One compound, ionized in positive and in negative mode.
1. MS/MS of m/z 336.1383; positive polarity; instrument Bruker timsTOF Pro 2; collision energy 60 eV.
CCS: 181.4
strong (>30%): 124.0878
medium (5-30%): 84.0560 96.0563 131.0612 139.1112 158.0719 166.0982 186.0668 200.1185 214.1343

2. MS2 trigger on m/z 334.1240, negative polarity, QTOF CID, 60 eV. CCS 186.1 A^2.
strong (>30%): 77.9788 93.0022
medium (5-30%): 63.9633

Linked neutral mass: 335.1310 from 336.1383 as [M+H]+, 335.1313 from 334.1240 as [M-H]-
{"formula": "C16H21N3O3S", "fragments": "from the [M-H]- precursor, 93.0022 C2H5O2S-; 77.9788 CH2O2S-; 63.9633 O2S-", "smiles": "c1(NC(=O)CS(C)(=O)=O)cc(C(C)(C)C)nn1-c1ccccc1"}
